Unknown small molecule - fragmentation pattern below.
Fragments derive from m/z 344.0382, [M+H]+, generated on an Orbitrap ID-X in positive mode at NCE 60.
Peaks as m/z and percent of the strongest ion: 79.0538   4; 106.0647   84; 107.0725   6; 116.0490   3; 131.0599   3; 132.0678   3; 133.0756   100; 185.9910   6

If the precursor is [M+H]+, then M = 344.0382 - 1.0073 = 343.0309 Da.
Elemental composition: C16H14BrN3O, -3.2 ppm, RDBE 11.
Major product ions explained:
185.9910 C7H9BrN+, loss of C9H6N2O
133.0756 C8H9N2+, loss of C8H6BrNO
132.0678 C8H8N2+, loss of C8H7BrNO
107.0725 C7H9N+, loss of C9H6BrN2O
106.0647 C7H8N+, loss of C9H7BrN2O
Matched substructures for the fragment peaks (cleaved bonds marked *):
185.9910 *Nc1ccc(Br)cc1C
133.0756 *Nc1c[nH]c2ccccc12
132.0678 *Nc1c[nH]c2ccccc12
107.0725 *Nc1ccc(*)cc1C
We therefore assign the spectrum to Cc1cc(Br)ccc1NC(=O)Nc1c[nH]c2ccccc12, a compound of formula C16H14BrN3O.
